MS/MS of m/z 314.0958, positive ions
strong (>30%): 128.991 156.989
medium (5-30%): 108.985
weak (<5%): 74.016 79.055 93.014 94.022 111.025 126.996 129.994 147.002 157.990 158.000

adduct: [M+H]+
neutral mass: 313.0881
candidate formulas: C15H17ClFNO3 (+1.4 ppm), C13H13F2N3O4 (+3.5 ppm), C18H16ClNO2 (+5.0 ppm), C12H15N3O7 (-7.9 ppm), C18H13F2NO2 (-9.3 ppm); 53 CHNOPSFCl formulas within 10 ppm
formula: C15H17ClFNO3
precursor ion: C15H18ClFNO3+
smiles: N1(C(=O)c2cc(Cl)ccc2F)CCCCC1CCC(=O)O
instrument: Bruker timsTOF Pro 2
collision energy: 60 eV
ccs: 166.9
